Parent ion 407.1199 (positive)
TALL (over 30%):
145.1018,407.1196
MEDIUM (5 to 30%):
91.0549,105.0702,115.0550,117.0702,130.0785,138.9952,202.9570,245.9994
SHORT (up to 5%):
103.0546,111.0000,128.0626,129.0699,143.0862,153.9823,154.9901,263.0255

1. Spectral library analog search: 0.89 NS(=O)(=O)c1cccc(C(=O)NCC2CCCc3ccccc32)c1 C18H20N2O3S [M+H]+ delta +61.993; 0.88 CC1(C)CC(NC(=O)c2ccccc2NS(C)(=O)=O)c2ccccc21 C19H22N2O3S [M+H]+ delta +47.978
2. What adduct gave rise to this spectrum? [M+H]+
3. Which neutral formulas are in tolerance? C20H23ClN2O3S (+2.0 ppm), C18H25ClFO5P (+3.5 ppm), C14H25ClF2N2O5S (-3.6 ppm), C14H18N10OS2 (+4.9 ppm), C15H20F6N2O2S (-5.8 ppm); 200 CHNOPSFCl formulas within 10 ppm
4. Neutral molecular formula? C20H23ClN2O3S
5. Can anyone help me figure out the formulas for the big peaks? 245.9994 C9H9ClNO3S+; 202.9570 C7H4ClO3S+; 145.1018 C11H13+; 138.9952 C7H4ClO+; 130.0785 C10H10+; 117.0702 C9H9+; 105.0702 C8H9+; 91.0549 C7H7+
6. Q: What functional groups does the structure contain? amide, sulfonamide, benzene ring, aryl chloride
7. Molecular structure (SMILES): CN(C)S(=O)(=O)c1ccc(Cl)c(C(=O)NCC2CCCc3ccccc32)c1
8. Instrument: Bruker timsTOF Pro 2
9. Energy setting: stepped 20/40/60 eV
10. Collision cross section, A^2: 188.8
